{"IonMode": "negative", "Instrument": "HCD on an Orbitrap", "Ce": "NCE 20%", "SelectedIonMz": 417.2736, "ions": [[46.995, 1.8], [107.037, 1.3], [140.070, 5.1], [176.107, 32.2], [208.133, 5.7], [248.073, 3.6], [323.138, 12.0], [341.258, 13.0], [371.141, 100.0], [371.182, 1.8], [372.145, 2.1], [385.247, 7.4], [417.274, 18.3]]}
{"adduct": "[M-H]-", "neutral_mass": "418.2832", "precursor_ion": "C24H37N2O4-", "fragments": "385.247 C23H33N2O3-; 341.258 C22H33N2O-; 208.133 C12H18NO2-; 176.107 C11H14NO-; 140.070 C7H10NO2-", "neutral_losses": "CH4O (methanol) to 385.247", "formula": "C24H38N2O4", "rdbe": "7", "groups": "ester, amide, methoxy, benzene ring", "smiles": "COC(=O)C(CC(C)C)NC(=O)C(CC(C)C)NC(=O)c1ccc(C(C)(C)C)cc1"}
